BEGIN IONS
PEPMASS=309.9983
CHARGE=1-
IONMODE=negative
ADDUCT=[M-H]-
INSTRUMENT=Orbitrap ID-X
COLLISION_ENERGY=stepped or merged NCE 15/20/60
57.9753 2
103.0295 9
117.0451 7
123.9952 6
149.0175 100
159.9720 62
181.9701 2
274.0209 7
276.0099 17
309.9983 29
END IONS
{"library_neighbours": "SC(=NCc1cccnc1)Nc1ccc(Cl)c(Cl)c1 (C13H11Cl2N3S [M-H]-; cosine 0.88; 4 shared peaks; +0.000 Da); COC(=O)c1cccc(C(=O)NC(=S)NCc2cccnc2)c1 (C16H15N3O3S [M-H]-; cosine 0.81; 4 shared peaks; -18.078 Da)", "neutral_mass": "311.0051", "formula": "C13H11Cl2N3S", "fragments": "274.0209 C13H9ClN3S-; 159.9720 C6H4Cl2N-; 149.0175 C7H5N2S-", "rdbe": "9", "name": "1-(2,4-dichlorophenyl)-3-(pyridin-4-ylmethyl)thiourea", "smiles": "c1cc(CNC(=S)Nc2ccc(Cl)cc2Cl)ccn1"}
